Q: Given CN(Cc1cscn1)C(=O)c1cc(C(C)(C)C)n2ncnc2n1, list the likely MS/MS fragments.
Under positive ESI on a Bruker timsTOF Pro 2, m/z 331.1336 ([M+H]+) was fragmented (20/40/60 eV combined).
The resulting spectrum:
msms:
  70.995: 23
  98.007: 88
  151.006: 4
  220.028: 7
  234.135: 5
  289.085: 3
  331.134: 100
